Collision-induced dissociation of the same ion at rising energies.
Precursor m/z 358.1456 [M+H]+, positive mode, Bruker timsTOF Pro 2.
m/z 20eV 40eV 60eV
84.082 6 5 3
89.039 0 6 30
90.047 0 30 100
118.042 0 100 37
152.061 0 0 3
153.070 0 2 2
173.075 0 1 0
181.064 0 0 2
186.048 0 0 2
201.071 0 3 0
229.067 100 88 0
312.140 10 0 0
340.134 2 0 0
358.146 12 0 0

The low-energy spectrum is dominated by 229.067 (C14H10FO2+), the high-energy spectrum by 90.047 (C7H6+).
{"fragments": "312.140 C19H19FNO2+; 229.067 C14H10FO2+; 90.047 C7H6+; 89.039 C7H5+", "formula": "C20H20FNO4", "smiles": "O=C(O)C1CCCCN1C(=O)c1cccc(COc2cccc(F)c2)c1"}
